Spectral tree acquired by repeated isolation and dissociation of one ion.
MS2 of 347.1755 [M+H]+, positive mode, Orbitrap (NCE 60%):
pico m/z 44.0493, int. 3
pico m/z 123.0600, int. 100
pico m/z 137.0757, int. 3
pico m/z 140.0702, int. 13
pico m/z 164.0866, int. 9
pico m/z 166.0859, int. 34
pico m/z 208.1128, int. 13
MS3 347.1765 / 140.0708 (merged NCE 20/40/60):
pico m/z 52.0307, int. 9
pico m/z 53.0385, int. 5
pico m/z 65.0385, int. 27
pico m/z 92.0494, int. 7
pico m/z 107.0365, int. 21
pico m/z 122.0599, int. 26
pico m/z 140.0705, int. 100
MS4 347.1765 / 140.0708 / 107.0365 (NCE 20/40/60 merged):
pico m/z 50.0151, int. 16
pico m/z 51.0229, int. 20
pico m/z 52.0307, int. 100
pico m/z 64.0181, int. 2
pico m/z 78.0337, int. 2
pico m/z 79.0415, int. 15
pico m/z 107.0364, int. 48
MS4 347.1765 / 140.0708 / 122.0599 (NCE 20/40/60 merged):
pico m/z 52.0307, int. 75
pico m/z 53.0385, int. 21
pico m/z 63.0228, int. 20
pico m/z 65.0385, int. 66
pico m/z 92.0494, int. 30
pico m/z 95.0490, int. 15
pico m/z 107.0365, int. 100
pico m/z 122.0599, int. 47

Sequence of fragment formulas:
C19H24FN2O3+, minus C12H14FNO gives C7H10NO2+, minus CH5O gives C6H5NO+
C19H24FN2O3+, minus C12H14FNO gives C7H10NO2+, minus H2O gives C7H8NO+
Formula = C19H23FN2O3
Smiles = COc1cc(C)n(CCNC(=O)CCc2ccc(F)c(C)c2)c(=O)c1
